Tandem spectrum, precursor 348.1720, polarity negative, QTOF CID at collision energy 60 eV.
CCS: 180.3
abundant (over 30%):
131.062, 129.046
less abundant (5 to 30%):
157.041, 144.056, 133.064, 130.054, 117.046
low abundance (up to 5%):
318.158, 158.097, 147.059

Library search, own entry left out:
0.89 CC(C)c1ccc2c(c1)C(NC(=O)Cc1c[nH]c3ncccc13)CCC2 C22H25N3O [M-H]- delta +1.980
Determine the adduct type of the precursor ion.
[M-H]-
Exact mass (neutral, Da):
349.1790
Top-ranked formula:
C21H23N3O2
Major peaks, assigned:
131.062 C8H7N2-, 130.054 C8H6N2-, 129.046 C8H5N2-
SMILES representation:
O=C(Cc1c[nH]c2ncccc12)N1CCC(c2ccccc2)C(CO)C1
